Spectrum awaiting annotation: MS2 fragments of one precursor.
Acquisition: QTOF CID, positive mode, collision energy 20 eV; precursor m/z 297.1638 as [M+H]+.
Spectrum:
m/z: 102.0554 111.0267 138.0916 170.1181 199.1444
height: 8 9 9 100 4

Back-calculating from [M+H]+, 297.1638 - 1.0073 yields a neutral mass of 296.1565 Da.
23 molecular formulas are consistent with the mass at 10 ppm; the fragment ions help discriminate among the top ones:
C15H24N2O2S +2.3 ppm, 100%
C8H21FN8OS +7.5 ppm, 94%
C15H21FN2O3 +9.8 ppm, 93%
The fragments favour C15H24N2O2S (+2.3 ppm; RDBE 5).
Main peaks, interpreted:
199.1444 C10H19N2O2+, loss of C5H6S
170.1181 C9H16NO2+, loss of C6H9NS
138.0916 C8H12NO+, loss of C7H13NOS
111.0267 C6H7S+, loss of C9H18N2O2
Substructures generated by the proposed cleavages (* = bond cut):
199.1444 *CNC(=O)N1CCCC(COC)CC1
170.1181 *C(=O)N1CCCC(COC)CC1
138.0916 *CC1CCCN(C(*)=O)CC1
111.0267 *Cc1ccc(C)s1
Candidate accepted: COCC1CCCN(C(=O)NCc2ccc(C)s2)CC1, C15H24N2O2S.
